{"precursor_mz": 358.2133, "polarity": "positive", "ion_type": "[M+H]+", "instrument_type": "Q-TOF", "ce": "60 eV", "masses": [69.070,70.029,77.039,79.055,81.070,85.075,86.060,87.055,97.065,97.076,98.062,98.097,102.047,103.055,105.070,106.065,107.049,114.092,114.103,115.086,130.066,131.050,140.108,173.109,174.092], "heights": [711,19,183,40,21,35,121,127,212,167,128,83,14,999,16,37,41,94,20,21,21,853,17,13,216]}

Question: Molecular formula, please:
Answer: C20H27N3O3
Question: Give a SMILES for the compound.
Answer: O=C1CC(c2ccccc2)N(C(=O)CCNC(=O)C2CCCC2)CCN1
Question: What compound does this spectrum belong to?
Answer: N-[3-oxo-3-(5-oxo-7-phenyl-1,4-diazepan-1-yl)propyl]cyclopentanecarboxamide
